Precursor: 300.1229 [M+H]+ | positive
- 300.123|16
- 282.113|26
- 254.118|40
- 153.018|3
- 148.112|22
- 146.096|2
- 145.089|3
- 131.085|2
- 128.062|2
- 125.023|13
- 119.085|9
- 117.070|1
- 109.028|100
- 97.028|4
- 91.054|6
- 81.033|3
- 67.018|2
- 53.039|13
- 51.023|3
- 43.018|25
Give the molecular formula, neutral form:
C17H17NO4
Precursor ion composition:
C17H18NO4+
Structural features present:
carboxylic acid; amide; benzene ring; furan
What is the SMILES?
O=C(O)Cc1occc1C(=O)N1CCc2ccccc2CC1
MS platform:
Orbitrap ID-X, MSn scans merged into one pseudo-MS2
Energy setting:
stepped or merged NCE 20/30/40/60
